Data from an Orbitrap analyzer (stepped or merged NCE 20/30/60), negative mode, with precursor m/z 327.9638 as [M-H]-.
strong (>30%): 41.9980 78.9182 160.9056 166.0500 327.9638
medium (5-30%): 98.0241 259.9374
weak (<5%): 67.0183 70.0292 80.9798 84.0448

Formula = C12H12BrNO3S
Smiles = CC(O)(CNC(=O)c1cc(Br)cs1)c1ccco1
